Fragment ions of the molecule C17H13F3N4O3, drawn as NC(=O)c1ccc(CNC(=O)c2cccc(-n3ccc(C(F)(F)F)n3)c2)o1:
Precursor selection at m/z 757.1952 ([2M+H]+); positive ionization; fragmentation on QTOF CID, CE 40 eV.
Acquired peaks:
+++, >30%: 112.0399 124.0394 362.0747 379.1014
++, 5-30%: 239.0419 268.0679 359.0952
Collision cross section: 239.6
